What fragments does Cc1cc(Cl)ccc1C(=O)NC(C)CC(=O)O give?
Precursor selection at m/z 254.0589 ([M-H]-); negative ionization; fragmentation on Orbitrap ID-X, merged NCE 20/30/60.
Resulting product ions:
MAJOR [above 30% of base peak]: 168.0215,41.9983,254.0581
MODERATE [5-30%]: 225.0192,226.0265
